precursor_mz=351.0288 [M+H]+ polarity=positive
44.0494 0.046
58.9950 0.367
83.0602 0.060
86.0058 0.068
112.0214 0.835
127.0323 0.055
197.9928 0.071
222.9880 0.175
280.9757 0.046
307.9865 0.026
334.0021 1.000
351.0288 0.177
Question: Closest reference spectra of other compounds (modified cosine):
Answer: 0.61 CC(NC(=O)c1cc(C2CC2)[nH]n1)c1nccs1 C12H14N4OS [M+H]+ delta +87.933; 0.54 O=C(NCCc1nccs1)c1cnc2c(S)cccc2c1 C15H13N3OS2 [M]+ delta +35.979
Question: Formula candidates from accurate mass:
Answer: C12H10ClF3N4OS (-0.2 ppm), C11H17ClF2O4S2 (-2.7 ppm), C15H3F5N4O (-3.4 ppm); 73 CHNOPSFCl formulas within 5 ppm
Question: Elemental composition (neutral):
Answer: C12H10ClF3N4OS
Question: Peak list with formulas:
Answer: 334.0021 C12H8ClF3N3OS+, 222.9880 C7H3ClF3N2O+, 127.0323 C5H7N2S+, 112.0214 C5H6NS+, 86.0058 C3H4NS+, 44.0494 C2H6N+
Question: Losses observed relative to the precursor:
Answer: H3N (ammonia) to 334.0021
Question: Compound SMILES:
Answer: C(F)(F)(F)c1cc(NC(=O)c2cnc(C(C)N)s2)ncc1Cl
Question: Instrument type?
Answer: Orbitrap ID-X, MSn scans merged into one pseudo-MS2
Question: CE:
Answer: merged NCE 15/20/40/60
